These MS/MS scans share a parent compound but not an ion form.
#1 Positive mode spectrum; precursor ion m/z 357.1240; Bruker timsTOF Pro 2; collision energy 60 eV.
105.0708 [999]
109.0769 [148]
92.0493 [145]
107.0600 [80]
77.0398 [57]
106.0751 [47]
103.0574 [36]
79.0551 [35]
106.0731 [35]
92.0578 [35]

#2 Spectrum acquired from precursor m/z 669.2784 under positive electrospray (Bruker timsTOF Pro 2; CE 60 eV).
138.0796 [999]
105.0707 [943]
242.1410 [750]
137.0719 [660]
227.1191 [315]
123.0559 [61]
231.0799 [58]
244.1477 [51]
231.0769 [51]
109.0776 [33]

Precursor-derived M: 334.1348 from 357.1240 as [M+Na]+, 334.1356 from 669.2784 as [2M+H]+.
Formula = C17H22N2O3S
Fragments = from the [M+Na]+ precursor, 109.0769 C6H9N2+; 107.0600 C6H7N2+; 105.0708 C8H9+; 92.0493 C6H6N+; 77.0398 C6H5+
Smiles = C(C)(Nc1ccc(NS(=O)(=O)CC)c(OC)c1)c1ccccc1
